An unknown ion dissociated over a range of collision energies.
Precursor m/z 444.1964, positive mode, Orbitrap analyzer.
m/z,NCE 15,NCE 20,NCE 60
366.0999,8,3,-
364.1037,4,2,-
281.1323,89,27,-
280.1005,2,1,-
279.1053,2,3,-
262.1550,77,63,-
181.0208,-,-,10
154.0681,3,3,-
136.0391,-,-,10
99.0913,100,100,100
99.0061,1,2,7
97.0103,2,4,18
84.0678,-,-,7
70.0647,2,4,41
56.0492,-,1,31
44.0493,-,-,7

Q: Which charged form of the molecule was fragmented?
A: [M+H]+
Q: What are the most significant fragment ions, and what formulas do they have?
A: 281.1323 C12H15F2N6+, 262.1550 C14H20N3O2+, 99.0913 C5H11N2+, 70.0647 C4H8N+, 56.0492 C3H6N+
Q: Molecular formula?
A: C21H23F2N7O2
Q: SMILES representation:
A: CCOc1ccccc1NC(=O)N1CCN(Cc2nnnn2-c2ccc(F)c(F)c2)CC1
